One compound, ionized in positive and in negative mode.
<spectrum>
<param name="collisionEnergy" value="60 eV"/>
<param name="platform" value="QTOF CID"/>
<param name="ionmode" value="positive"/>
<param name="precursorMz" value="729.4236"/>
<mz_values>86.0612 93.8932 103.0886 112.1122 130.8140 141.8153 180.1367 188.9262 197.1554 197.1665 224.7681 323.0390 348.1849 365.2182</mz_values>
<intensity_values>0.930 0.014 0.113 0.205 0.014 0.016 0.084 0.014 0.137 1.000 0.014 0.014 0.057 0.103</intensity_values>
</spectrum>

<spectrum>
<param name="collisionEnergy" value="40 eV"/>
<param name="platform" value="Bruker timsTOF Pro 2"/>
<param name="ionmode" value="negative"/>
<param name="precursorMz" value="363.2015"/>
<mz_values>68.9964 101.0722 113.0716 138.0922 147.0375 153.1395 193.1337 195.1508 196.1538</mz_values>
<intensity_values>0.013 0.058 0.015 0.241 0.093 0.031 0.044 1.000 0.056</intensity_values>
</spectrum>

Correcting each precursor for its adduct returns 364.2082 from 729.4236 as [2M+H]+; 364.2088 from 363.2015 as [M-H]-.
Q: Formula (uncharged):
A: C16H27F3N4O2
Q: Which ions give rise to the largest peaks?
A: from the [2M+H]+ precursor, 197.1665 C11H21N2O+, 112.1122 C7H14N+, 103.0886 C4H11N2O+, 86.0612 C4H8NO+
Q: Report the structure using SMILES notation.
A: CC(=O)N1CCN(C(=O)NC(CCN)C(F)(F)F)CC12CCCCC2
Q: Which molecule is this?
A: 1-acetyl-N-(4-amino-1,1,1-trifluorobutan-2-yl)-1,4-diazaspiro[5.5]undecane-4-carboxamide
